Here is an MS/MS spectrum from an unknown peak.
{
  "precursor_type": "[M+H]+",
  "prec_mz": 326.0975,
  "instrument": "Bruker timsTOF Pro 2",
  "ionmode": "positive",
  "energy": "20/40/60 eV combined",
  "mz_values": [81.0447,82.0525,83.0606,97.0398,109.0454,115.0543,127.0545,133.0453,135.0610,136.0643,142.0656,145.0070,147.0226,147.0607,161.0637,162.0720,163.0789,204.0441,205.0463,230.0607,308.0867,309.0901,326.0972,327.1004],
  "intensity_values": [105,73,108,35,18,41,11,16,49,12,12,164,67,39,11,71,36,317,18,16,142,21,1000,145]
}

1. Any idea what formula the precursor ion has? C14H17FN3O3S+
2. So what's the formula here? C14H16FN3O3S
3. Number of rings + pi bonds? 8
4. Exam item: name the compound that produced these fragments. 5-(4-fluorophenyl)-1-[(1-methyl-1H-pyrazol-5-yl)sulfonyl]pyrrolidin-3-ol
5. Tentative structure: Cn1nccc1S(=O)(=O)N1CC(O)CC1c1ccc(F)cc1
